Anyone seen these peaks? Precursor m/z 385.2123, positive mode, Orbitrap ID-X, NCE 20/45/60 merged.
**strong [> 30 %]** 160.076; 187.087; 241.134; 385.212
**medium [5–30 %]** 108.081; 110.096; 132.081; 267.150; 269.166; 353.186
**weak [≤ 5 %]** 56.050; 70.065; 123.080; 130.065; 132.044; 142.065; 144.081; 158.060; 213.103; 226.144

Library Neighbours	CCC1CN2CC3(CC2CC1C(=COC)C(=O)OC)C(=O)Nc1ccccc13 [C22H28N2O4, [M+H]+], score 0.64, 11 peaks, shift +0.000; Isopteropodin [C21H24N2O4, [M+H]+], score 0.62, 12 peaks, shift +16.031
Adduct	[M+H]+
Formula	C22H28N2O4
Class	Organoheterocyclic compounds > Indolizidines
Smiles	CCC1CN2CCC3(C(=O)Nc4ccccc43)C2CC1C(=COC)C(=O)OC
Main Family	Rubiaceae
